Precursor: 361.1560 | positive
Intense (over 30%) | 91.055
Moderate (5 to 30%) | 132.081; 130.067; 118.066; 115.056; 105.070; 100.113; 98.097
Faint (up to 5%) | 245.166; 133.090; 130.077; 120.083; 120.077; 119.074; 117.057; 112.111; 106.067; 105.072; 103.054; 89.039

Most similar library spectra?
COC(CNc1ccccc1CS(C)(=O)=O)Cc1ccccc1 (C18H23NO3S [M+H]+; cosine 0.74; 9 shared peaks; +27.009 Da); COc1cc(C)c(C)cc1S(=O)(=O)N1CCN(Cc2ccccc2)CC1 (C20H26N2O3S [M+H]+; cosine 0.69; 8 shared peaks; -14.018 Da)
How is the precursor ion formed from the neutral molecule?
[M+Na]+
Q: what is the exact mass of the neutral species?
338.1664
Elemental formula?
C17H26N2O3S
Give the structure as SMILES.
CC1CCCN(C(=O)CNC(CS(C)(=O)=O)c2ccccc2)C1
Compound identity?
2-[(2-methanesulfonyl-1-phenylethyl)amino]-1-(3-methylpiperidin-1-yl)ethan-1-one
Which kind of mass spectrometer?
Bruker timsTOF Pro 2
CE:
60 eV
CCS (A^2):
187.6
